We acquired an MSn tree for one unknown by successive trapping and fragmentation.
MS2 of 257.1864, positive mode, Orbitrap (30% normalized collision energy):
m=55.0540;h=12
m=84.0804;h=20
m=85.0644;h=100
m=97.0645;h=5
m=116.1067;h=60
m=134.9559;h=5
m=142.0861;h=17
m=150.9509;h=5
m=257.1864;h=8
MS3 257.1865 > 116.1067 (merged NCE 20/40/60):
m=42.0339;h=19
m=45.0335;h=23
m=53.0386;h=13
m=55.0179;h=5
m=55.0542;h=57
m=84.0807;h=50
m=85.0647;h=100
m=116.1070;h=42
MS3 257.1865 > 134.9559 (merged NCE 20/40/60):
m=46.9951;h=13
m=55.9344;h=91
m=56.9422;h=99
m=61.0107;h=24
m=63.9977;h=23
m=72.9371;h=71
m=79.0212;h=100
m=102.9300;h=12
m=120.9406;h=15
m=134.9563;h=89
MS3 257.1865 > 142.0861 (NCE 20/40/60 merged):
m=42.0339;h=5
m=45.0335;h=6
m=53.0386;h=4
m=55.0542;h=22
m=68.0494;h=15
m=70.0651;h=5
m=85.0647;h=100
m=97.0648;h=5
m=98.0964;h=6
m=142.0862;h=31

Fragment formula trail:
C13H25N2O3+ -(C7H11NO2)-> C6H14NO+
C13H25N2O3+ -(C6H13NO)-> C7H12NO2+
Anyone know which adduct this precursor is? [M+H]+. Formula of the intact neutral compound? C13H24N2O3. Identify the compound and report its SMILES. COC1CC(N(C)C(=O)NCC2CCCOC2)C1.
